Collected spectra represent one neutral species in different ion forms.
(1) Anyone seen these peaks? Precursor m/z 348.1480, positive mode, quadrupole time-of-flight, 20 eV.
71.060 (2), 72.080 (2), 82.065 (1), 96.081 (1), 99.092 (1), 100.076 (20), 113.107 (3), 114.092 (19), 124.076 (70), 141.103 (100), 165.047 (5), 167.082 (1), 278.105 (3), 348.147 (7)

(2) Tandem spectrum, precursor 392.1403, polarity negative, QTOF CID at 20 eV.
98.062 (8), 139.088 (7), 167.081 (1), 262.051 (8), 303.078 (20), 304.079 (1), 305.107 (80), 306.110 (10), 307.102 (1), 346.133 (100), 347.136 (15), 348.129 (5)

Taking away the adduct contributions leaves 347.1407 from 348.1480 as [M+H]+, 347.1421 from 392.1403 as [M+HCOO]-.
formula	C18H22ClN3O2
fragments	from the [M+HCOO]- precursor, 346.133 C18H21ClN3O2-; 139.088 C7H11N2O-; 98.062 C5H8NO-
smiles	c1cc(C2CC(NC(=O)Nc3c(C)noc3C(C)C)C2)ccc1Cl
